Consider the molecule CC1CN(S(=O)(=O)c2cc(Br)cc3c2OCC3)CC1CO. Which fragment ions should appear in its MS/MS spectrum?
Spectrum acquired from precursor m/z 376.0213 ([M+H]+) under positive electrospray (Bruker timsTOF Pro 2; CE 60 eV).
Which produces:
(196.9617) 10
(168.9649) 44 [C7H6Br+]
(118.0422) 86 [C8H6O+]
(96.0804) 14 [C6H10N+]
(90.0459) 100 [C7H6+]
(89.0381) 56 [C7H5+]
(79.0533) 7 [C6H7+]
(68.0482) 5 [C4H6N+]
(63.0236) 4 [C5H3+]
CCS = 171.5
